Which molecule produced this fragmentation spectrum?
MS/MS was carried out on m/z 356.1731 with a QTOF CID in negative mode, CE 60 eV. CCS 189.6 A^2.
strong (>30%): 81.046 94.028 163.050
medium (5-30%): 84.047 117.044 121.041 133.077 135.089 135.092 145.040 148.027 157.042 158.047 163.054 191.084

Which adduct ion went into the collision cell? [M-H]-. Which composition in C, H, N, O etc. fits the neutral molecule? C18H23N5O3. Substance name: (2S,3S)-N-[(6-methoxypyridin-2-yl)methyl]-1-methyl-2-(1-methyl-1H-pyrazol-5-yl)-6-oxopiperidine-3-carboxamide. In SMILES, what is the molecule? COc1cccc(CNC(=O)C2CCC(=O)N(C)C2c2ccnn2C)n1.
